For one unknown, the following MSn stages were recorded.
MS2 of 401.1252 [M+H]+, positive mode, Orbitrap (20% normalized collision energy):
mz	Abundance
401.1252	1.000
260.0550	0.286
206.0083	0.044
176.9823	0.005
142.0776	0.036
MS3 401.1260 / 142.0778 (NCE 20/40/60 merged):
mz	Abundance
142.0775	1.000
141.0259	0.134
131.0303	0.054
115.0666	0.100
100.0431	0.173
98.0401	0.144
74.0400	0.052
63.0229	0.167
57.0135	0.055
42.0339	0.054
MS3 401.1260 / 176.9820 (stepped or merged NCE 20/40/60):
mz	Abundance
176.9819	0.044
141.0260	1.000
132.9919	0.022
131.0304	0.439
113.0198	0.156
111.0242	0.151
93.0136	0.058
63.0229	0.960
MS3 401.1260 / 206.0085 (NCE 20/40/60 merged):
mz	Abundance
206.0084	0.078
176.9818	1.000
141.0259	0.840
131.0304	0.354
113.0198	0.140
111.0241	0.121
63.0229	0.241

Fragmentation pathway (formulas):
C17H20F3N4O2S+, minus C11H11F2NO2S gives C6H9FN3+
C17H20F3N4O2S+, minus C11H17FN4 gives C6H3F2O2S+
C17H20F3N4O2S+, minus C10H14FN3 gives C7H6F2NO2S+
FORMULA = C17H19F3N4O2S
SMILES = Cc1ncnc(N(C)C2CCCN(S(=O)(=O)c3cc(F)cc(F)c3)C2)c1F
